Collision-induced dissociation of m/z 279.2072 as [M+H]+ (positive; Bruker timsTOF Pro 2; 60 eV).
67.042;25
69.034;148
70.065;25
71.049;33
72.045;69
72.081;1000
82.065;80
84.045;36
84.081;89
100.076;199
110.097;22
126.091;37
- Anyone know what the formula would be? C16H26N2O2
- How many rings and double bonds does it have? 5
- Tentative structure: O=C(C1CN(C2CCOC2)C1)N(C1CCC1)C1CCC1
- Compound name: N,N-dicyclobutyl-1-(oxolan-3-yl)azetidine-3-carboxamide
